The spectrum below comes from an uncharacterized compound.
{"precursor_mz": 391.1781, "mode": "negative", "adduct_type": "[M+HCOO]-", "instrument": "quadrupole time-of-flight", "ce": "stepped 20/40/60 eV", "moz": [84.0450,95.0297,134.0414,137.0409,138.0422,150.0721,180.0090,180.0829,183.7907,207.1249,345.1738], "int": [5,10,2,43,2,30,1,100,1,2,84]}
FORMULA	C18H23FN4O2
SMILES	Cc1nn(C)cc1C(C)NC(=O)N1CCOC(c2cccc(F)c2)C1
NAME	N-[1-(1,3-dimethyl-1H-pyrazol-4-yl)ethyl]-2-(3-fluorophenyl)morpholine-4-carboxamide
